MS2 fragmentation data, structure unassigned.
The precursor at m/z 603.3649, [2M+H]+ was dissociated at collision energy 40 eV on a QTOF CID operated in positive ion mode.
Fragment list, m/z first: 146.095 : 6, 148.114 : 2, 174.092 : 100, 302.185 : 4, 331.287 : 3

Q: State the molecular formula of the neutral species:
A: C17H23N3O2
Q: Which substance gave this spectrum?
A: 2,5-dicyclopropyl-N-(2-methyl-6-oxopiperidin-3-yl)-1H-pyrrole-3-carboxamide
Q: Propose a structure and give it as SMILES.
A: C1(NC(=O)c2cc(C3CC3)[nH]c2C2CC2)CCC(=O)NC1C
